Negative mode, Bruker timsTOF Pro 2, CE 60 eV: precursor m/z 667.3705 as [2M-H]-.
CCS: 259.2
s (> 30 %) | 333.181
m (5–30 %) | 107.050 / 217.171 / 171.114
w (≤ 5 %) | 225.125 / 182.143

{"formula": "C18H26N2O4", "precursor_ion": "C36H51N4O8-", "fragments": "333.181 C18H25N2O4-, 225.125 C11H17N2O3-, 217.171 C14H21N2-, 171.114 C8H15N2O2-, 107.050 C7H7O-", "rdbe": "7", "smiles": "CCC(C(=O)O)N1CCN(C(=O)C(C)Oc2ccccc2C)CC1"}
